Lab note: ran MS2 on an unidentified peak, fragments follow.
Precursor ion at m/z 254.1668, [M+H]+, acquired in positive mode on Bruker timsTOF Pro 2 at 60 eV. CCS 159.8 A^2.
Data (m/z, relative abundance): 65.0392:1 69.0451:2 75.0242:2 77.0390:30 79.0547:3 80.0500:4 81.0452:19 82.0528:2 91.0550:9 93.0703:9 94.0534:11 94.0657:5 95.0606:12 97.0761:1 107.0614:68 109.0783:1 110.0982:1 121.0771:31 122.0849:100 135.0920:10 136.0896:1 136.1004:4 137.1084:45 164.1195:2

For [M+H]+ the neutral molecule weighs 254.1668 - 1.0073 = 253.1595.
Taking C13H20FN3O from the 9 candidates at 10 ppm (+1.9 ppm error, RDBE 5).
Explained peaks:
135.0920 C8H11N2+, loss of C5H10FNO
95.0606 C5H7N2+, loss of C8H14FNO
81.0452 C4H5N2+, loss of C9H16FNO
80.0500 C5H6N+, loss of C8H15FN2O
Final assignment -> 1-{2-tert-butyl-4H,5H,6H,7H-pyrazolo[1,5-a]pyrazin-5-yl}-3-fluoropropan-1-one, C13H20FN3O, CC(C)(C)c1cc2n(n1)CCN(C(=O)CCF)C2
